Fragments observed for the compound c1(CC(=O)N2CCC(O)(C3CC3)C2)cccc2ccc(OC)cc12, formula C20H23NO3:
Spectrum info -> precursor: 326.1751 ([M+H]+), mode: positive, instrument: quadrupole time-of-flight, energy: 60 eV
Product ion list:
68.0497 (0.12) 69.0571 (0.07) 77.0386 (0.04) 79.0543 (0.05) 81.0699 (0.08) 91.0544 (0.04) 110.0970 (0.13) 115.0546 (0.07)
128.0626 (0.99) 141.0705 (0.12) 156.0577 (0.32) 171.0813 (1.00)
